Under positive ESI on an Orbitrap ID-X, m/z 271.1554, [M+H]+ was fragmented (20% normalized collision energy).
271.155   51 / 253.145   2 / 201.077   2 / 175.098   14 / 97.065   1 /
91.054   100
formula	C15H18N4O
fragments	175.098 C9H11N4+; 91.054 C7H7+
diagnostic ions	91.054 = benzyl/tropylium
smiles	CC1(C)CC1C(=O)Nc1ncn(Cc2ccccc2)n1
